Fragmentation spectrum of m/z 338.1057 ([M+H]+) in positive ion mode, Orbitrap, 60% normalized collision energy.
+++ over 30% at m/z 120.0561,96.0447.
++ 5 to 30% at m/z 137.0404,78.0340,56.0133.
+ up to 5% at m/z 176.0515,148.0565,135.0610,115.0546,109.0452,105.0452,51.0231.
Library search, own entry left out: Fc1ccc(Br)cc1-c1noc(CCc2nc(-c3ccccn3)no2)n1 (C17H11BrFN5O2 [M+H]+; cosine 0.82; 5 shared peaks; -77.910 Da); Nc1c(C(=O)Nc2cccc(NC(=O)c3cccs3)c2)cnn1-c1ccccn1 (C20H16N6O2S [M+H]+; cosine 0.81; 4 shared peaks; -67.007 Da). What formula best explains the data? C17H12FN5O2. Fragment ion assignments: 120.0561 C6H6N3+, 109.0452 C7H6F+, 78.0340 C5H4N+. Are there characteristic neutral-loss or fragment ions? 109.0452 = fluorobenzyl. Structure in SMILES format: Cc1ccc(-c2nnc(Cc3nc(-c4ccccn4)no3)o2)cc1F.
